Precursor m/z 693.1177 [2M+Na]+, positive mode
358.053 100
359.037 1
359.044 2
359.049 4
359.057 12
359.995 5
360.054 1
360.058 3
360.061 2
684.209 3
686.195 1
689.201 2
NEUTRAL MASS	335.0628
FORMULA	C16H14FNO4S
INSTRUMENT	Bruker timsTOF Pro 2
COLLISION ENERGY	20/40/60 eV combined
CCS	238.1
